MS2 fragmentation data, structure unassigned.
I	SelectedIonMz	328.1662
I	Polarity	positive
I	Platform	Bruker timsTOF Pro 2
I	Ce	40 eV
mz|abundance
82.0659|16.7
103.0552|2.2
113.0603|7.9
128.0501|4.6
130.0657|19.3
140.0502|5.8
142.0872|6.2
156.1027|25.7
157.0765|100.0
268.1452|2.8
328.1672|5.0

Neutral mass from [M+H]+: 328.1662 - 1.0073 = 327.1589 Da.
36 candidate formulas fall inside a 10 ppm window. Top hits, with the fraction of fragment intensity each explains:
C9H23FN7O3P +1.6 ppm, 86%
C18H21N3O3 +1.9 ppm, 99%
C12H22N7O2P +5.1 ppm, 97%
C9H26N7O2PS -5.2 ppm, 86%
C11H18FN9O2 +6.6 ppm, 96%
Rather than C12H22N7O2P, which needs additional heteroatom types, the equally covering C18H21N3O3 is selected (+1.9 ppm, RDBE 10).
What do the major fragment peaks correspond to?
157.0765 C10H9N2+, loss of C8H13NO3
156.1027 C8H14NO2+, loss of C10H8N2O
142.0872 C7H12NO2+, loss of C11H10N2O
140.0502 C10H6N+, loss of C8H16N2O3
128.0501 C9H6N+, loss of C9H16N2O3
113.0603 C6H9O2+, loss of C12H13N3O
82.0659 C5H8N+, loss of C13H14N2O3
Bond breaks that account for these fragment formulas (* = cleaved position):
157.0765 *Cn1ccc(-c2ccccc2)n1
156.1027 *CC(=O)N1CCC(C(*)=O)CC1
142.0872 *N1CCC(C(=O)OC)CC1
82.0659 *C1CCN(*)CC1
Record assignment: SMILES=COC(=O)C1CCN(C(=O)Cn2ccc(-c3ccccc3)n2)CC1; formula=C18H21N3O3
